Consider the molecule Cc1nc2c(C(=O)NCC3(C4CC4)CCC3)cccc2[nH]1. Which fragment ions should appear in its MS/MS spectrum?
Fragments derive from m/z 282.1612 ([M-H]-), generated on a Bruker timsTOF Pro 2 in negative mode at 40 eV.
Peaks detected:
strong (>30%): 130.0533 [C8H6N2-] 131.0613 [C8H7N2-] 254.1296 [C15H16N3O-]
medium (5-30%): 156.0565 [C9H6N3-] 174.0673 [C9H8N3O-] 282.1606 [C17H20N3O-]
weak (<5%): 236.1190 [C15H14N3-] 252.1137 [C15H14N3O-]
